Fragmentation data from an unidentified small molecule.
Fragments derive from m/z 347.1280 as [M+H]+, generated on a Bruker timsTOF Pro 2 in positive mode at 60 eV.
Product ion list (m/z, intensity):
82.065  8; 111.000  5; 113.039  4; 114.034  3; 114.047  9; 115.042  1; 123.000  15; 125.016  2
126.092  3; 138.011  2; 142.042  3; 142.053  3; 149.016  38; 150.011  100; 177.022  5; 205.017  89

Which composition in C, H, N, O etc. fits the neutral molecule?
C17H19ClN4O2
Groups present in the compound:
amide, benzene ring, piperidine, pyrazole, aryl chloride
State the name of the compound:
2-{1-[5-(2-chlorophenyl)-1H-pyrazole-3-carbonyl]piperidin-4-yl}acetamide
Tentative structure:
[nH]1nc(C(=O)N2CCC(CC(N)=O)CC2)cc1-c1ccccc1Cl
